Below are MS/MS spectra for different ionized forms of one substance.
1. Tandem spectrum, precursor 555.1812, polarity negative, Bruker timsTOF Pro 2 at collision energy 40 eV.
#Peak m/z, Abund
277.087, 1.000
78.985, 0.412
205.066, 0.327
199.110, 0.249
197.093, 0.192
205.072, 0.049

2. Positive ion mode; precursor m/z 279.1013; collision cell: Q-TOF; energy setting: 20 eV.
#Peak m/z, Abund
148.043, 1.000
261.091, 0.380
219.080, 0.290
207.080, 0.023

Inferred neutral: 278.0942 from 555.1812 as [2M-H]-, 278.0940 from 279.1013 as [M+H]+
formula: C10H18N2O5S
fragments: from the [2M-H]- precursor, 277.087 C10H17N2O5S-; 199.110 C9H15N2O3-; 197.093 C9H13N2O3-; 78.985 CH3O2S-
smiles: S(C)(=O)(=O)N1CCCC1C(=O)N(C)CCC(=O)O
